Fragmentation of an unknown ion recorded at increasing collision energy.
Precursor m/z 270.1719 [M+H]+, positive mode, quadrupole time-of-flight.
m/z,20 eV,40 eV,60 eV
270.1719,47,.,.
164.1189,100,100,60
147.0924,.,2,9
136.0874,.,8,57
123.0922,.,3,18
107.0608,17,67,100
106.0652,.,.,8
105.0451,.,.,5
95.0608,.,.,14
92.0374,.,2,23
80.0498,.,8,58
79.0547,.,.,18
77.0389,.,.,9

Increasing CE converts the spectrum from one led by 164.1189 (C9H14N3+) to one led by 107.0608 (C6H7N2+).
Formula: C15H19N5
Common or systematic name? N-[(6-aminopyridin-3-yl)methyl]-2-methyl-5,6,7,8-tetrahydroquinazolin-4-amine
Proposed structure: Cc1nc2c(c(NCc3ccc(N)nc3)n1)CCCC2
